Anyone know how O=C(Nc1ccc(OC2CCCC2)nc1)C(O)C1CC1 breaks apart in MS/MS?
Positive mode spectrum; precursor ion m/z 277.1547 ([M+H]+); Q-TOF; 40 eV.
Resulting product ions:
x = [91.055, 111.055, 117.058, 118.065, 119.025, 128.050, 137.035, 145.076, 146.061, 163.087, 191.082, 209.092];
rel = [35, 54, 25, 78, 204, 49, 839, 79, 82, 1000, 37, 24];
